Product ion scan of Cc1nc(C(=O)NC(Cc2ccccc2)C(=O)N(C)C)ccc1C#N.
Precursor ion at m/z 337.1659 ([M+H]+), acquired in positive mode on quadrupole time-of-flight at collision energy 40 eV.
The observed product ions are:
[77.040:2] C6H5+
[90.034:3] C6H4N+
[91.055:2] C7H7+
[103.055:30] C8H7+
[117.045:100] C7H5N2+
[135.056:8] C7H7N2O+
[145.040:21] C8H5N2O+
[219.092:3] C15H11N2+
[246.103:83] C16H12N3+
[264.114:11] C16H14N3O+
